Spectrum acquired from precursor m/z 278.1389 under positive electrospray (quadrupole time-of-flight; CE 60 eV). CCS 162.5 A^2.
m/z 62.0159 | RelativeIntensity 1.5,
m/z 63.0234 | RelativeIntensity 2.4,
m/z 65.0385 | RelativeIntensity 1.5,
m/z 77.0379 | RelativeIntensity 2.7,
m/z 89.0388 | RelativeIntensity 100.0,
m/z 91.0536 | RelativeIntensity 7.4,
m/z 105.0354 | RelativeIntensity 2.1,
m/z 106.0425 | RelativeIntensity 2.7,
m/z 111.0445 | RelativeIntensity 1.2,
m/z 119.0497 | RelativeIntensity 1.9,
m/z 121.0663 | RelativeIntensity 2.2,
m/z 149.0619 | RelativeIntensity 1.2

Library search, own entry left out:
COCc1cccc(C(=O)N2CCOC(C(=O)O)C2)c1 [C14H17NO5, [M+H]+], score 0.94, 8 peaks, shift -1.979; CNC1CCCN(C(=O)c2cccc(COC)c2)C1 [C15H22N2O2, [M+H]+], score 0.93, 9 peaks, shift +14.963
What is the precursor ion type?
[M+H]+
Candidate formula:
C15H19NO4
Are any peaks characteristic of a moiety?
105.0354 = benzoyl; 91.0536 = benzyl/tropylium; 77.0379 = phenyl
Annotated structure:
COCc1cccc(C(=O)N(C2CC2)C(C)C(=O)O)c1
